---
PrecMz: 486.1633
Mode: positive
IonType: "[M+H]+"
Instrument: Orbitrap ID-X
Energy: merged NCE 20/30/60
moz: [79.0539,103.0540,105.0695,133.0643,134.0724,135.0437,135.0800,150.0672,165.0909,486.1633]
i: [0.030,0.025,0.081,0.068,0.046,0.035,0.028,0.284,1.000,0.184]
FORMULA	C25H22F3N3O4
SMILES	COc1ccc(CCn2c(=O)c3ncccc3n(Cc3cccc(C(F)(F)F)c3)c2=O)cc1OC
